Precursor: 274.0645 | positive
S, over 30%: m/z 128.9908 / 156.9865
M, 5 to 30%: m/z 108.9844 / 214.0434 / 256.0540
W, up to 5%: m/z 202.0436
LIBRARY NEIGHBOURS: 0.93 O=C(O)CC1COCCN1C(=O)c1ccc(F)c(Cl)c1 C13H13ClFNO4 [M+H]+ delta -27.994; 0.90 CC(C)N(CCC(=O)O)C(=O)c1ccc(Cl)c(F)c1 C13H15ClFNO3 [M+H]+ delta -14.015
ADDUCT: [M+H]+
NEUTRAL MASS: 273.0568
CANDIDATE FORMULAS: C7H10F3N3O5 (-0.1 ppm), C12H13ClFNO3 (+1.6 ppm), C8H11F4N3OS (+4.9 ppm); 33 CHNOPSFCl formulas within 10 ppm
FORMULA: C12H13ClFNO3
FRAGMENTS: 214.0434 C10H10ClFNO+; 156.9865 C7H3ClFO+; 128.9908 C6H3ClF+
SMILES: CCN(CCC(=O)O)C(=O)c1cc(Cl)ccc1F
INSTRUMENT: Bruker timsTOF Pro 2
COLLISION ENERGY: 20/40/60 eV combined
CCS: 154.9
